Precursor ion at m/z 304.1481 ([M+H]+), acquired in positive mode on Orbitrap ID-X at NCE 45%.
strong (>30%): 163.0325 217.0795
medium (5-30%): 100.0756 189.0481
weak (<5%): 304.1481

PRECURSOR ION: C16H22N3OS+
FORMULA: C16H21N3OS
RDBE: 8
SMILES: OC1CCN(C2CCN(c3nc4ccccc4s3)CC2)C1
NAME: 1-[1-(1,3-Benzothiazol-2-yl)piperidin-4-yl]pyrrolidin-3-ol
